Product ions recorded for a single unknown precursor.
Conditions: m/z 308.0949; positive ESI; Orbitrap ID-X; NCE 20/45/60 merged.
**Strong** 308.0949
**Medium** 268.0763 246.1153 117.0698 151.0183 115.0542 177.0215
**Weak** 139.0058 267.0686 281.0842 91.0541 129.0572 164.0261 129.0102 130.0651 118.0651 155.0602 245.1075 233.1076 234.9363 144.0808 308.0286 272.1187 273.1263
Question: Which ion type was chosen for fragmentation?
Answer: [M+H]+
Question: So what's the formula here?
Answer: C18H14ClN3
Question: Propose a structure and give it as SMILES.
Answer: Cc1ccc(-c2cc(CC#N)n(-c3ccc(Cl)cc3)n2)cc1
Question: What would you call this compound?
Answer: [1-(4-chlorophenyl)-3-(4-methylphenyl)-1H-pyrazol-5-yl]acetonitrile
